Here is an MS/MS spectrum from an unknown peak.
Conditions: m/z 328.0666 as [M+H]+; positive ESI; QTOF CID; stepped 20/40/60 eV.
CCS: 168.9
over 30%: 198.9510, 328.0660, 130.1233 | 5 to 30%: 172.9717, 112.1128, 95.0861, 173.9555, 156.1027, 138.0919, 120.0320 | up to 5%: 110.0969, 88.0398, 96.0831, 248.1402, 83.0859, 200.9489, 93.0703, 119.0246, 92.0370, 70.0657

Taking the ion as [M+H]+, the neutral mass is 328.0666 - 1.0073 = 327.0593 Da.
The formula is C13H18BrN3O2 (+3.3 ppm, RDBE 6).
How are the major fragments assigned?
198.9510 C6H4BrN2O+, loss of C7H15NO
172.9717 C5H6BrN2+, loss of C8H13NO2
130.1233 C7H16NO+, loss of C6H3BrN2O
112.1128 C7H14N+, loss of C6H5BrN2O2
95.0861 C7H11+, loss of C6H8BrN3O2
Cleavage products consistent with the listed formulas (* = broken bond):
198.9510 *C(=O)Nc1ccncc1Br
172.9717 *Nc1ccncc1Br
130.1233 *N1CCCC(CO)CC1
112.1128 *CC1CCCN(*)CC1
The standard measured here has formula C13H18BrN3O2 and structure O=C(Nc1ccncc1Br)N1CCCC(CO)CC1.
